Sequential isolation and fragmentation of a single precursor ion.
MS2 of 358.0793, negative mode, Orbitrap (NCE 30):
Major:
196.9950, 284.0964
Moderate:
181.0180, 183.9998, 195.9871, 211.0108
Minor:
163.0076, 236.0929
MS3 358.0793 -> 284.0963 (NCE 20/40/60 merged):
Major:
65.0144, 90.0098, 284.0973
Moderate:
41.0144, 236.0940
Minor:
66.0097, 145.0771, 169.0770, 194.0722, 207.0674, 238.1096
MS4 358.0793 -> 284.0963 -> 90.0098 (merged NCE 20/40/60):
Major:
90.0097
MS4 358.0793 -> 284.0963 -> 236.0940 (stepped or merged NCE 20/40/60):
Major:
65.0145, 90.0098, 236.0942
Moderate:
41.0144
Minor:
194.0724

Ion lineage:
C16H16N5OS2- -(C2H2OS)-> C14H14N5S- -(CH4S)-> C13H10N5-
- Give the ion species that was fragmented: [M-H]-
- What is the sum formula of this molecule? C16H17N5OS2
- Enter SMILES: CSc1nc(N)nc(SCC(=O)Nc2c(C)cccc2C)c1C#N
- Substance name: 2-{[2-amino-5-cyano-6-(methylsulfanyl)-4-pyrimidinyl]sulfanyl}-N-(2,6-dimethylphenyl)acetamide
